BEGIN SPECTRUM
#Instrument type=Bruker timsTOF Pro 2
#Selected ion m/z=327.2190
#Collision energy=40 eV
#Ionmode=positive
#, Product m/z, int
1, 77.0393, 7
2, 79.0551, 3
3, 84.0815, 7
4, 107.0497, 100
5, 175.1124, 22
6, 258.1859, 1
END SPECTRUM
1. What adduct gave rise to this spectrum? [M+H]+
2. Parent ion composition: C19H27N4O+
3. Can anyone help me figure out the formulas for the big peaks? 175.1124 C12H15O+; 107.0497 C7H7O+; 84.0815 C5H10N+
4. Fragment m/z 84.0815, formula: C5H10N+
5. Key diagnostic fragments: 84.0815 = tetrahydropyridinium (piperidine type), 77.0393 = phenyl
6. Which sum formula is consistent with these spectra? C19H26N4O
7. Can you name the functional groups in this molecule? tertiary amine; benzene ring; piperidine
8. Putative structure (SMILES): c1cc(CN2CCCC(n3cncn3)C2)cc(OC2CCCC2)c1
